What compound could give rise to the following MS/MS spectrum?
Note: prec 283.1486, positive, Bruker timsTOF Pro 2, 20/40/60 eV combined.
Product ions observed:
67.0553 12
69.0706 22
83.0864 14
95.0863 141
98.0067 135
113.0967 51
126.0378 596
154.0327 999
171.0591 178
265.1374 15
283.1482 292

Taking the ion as [M+H]+, the neutral mass is 283.1486 - 1.0073 = 282.1413 Da.
Accurate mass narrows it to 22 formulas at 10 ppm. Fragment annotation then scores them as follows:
C14H22N2O2S +4.0 ppm, 99%
C9H23ClN6S +7.0 ppm, 63%
C7H19FN8OS +9.5 ppm, 53%
In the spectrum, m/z 265.1374 is attributed to C14H21N2OS+ from C14H22N2O2S, which C9H23ClN6S cannot reproduce.
Since C14H22N2O2S explains more fragment intensity than any rival, it was chosen (+4.0 ppm, RDBE 5).
Key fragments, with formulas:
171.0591 C7H11N2OS+, loss of C7H12O
154.0327 C7H8NOS+, loss of C7H15NO
126.0378 C6H8NS+, loss of C8H15NO2
113.0967 C7H13O+, loss of C7H10N2OS
98.0067 C4H4NS+, loss of C10H19NO2
95.0863 C7H11+, loss of C7H12N2O2S
It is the C14H22N2O2S compound drawn as CC1(C)CC(NC(=O)CCCc2nccs2)CCO1.
